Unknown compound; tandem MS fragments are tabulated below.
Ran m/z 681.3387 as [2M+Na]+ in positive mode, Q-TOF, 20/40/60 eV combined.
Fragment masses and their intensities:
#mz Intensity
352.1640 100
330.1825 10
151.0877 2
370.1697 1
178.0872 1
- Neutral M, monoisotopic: 329.1739
- What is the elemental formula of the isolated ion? C36H46N6NaO6+
- Main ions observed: 352.1640 C18H23N3NaO3+
- Formula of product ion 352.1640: C18H23N3NaO3+
- Which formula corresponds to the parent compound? C18H23N3O3
- How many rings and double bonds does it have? 9
- Moieties: amide; methoxy; benzene ring; pyrazole
- Which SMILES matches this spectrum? COc1ccc2c(c1)N(C(=O)c1cnn(CC(C)C)c1)CC(C)O2
